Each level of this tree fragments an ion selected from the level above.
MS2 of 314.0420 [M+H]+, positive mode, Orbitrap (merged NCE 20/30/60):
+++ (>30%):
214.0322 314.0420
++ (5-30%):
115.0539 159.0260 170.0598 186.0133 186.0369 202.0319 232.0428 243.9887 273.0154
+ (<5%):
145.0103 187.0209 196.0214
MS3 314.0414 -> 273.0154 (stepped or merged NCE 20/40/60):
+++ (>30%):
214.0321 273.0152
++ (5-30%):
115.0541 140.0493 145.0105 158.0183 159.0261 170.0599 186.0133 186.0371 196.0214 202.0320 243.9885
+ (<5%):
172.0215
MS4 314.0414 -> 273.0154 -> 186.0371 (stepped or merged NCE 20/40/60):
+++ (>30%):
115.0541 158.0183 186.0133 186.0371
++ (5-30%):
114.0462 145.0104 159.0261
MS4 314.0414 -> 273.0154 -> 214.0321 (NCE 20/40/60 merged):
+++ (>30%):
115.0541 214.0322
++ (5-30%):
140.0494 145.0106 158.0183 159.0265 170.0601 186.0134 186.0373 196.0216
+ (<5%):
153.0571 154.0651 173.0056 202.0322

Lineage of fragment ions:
C15H12N3OS2+ -(C2H3N)-> C13H9N2OS2+ -(CHNS)-> C12H8NOS+
Which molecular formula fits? C15H11N3OS2
Enter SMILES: CC1=Nn2c(nc3scc(-c4ccccc4)c3c2=O)SC1
